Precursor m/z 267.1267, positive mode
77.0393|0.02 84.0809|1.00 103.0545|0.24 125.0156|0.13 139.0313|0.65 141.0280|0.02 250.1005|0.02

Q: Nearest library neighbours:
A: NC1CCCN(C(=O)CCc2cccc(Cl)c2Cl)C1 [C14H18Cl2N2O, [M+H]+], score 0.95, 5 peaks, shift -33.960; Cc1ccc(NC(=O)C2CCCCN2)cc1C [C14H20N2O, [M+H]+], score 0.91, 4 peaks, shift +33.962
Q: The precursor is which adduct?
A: [M+H]+
Q: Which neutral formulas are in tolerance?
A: C11H20ClFN2O2 (-1.2 ppm), C12H24ClO2P (-3.1 ppm), C14H19ClN2O (+3.1 ppm), C12H15FN4O2 (+5.7 ppm); 18 CHNOPSFCl formulas within 10 ppm
Q: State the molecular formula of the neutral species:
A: C14H19ClN2O
Q: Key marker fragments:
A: 125.0156 = chlorobenzyl, 84.0809 = tetrahydropyridinium (piperidine type), 77.0393 = phenyl
Q: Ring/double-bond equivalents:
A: 6
Q: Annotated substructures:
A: amide; primary amine; benzene ring; piperidine; aryl chloride
Q: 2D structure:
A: NC1CCCN(C(=O)CCc2ccccc2Cl)C1
Q: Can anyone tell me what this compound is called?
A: 1-(3-aminopiperidin-1-yl)-3-(2-chlorophenyl)propan-1-one
Q: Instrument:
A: Bruker timsTOF Pro 2
Q: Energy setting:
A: 40 eV
Q: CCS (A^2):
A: 156.0
